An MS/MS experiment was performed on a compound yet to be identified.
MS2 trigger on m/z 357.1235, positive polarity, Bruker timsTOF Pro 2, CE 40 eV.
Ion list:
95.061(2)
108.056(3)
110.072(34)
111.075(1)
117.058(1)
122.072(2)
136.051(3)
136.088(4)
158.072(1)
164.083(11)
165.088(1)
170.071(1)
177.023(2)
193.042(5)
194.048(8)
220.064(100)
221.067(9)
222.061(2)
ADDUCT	[M+H]+
PRECURSOR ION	C17H18ClN6O+
FORMULA	C17H17ClN6O
GROUPS	lactam; benzene ring; pyrazole; aryl chloride
SMILES	Cn1cc(N2CCC(Nc3ccn(-c4ccccc4Cl)n3)C2=O)cn1
